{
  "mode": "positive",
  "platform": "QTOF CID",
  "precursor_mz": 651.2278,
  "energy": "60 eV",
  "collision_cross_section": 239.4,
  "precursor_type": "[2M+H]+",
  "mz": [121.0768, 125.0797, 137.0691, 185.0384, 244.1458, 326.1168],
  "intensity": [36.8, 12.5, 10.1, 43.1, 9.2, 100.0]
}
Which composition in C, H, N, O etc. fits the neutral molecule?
C14H19N3O4S
MS2 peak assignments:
326.1168 C14H20N3O4S+, 121.0768 C7H9N2+
Structural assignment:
CN(C)c1ccc(S(=O)(=O)N2C3CCC2C(C(=O)O)C3)cn1
